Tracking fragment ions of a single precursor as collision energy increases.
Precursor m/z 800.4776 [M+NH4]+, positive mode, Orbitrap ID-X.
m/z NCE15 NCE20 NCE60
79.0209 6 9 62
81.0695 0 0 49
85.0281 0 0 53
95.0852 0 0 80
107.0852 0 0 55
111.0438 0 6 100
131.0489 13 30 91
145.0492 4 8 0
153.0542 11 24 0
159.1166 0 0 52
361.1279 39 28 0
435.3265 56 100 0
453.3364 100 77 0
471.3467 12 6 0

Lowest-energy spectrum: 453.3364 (C30H45O3+) on top. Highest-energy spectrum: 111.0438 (C6H7O2+) on top.
fragments	471.3467 C30H47O4+, 453.3364 C30H45O3+, 435.3265 C30H43O2+, 159.1166 C12H15+, 153.0542 C8H9O3+, 111.0438 C6H7O2+, 107.0852 C8H11+, 95.0852 C7H11+
formula	C41H66O14
class	Lipids and lipid-like molecules > Steroids and steroid derivatives > Steroidal glycosides
smiles	CC(=CCCC(C)C1CC(O)C2(C)C3CCC4C(C)(C)C(OC5OCC(O)C(O)C5OC5OC(CO)C(O)C(O)C5O)CCC45CC35CC(O)C12C)C(=O)O
